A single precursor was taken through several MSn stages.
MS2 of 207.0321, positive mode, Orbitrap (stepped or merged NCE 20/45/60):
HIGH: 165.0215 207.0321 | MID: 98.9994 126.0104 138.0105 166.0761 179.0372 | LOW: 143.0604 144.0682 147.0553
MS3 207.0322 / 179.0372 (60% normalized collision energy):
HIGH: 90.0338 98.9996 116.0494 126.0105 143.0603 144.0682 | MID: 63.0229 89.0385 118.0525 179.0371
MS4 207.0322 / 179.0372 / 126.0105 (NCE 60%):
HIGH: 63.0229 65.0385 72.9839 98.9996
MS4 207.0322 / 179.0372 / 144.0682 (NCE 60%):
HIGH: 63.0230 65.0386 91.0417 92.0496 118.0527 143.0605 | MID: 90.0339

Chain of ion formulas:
C10H8ClN2O+, minus CO gives C9H8ClN2+, minus C3H3N gives C6H5ClN+
C10H8ClN2O+, minus CO gives C9H8ClN2+, minus Cl gives C9H8N2+
{"adduct": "[M+H-H2O]+", "formula": "C10H9ClN2O2", "smiles": "O=C(O)CCc1nc2c(Cl)cccc2[nH]1"}
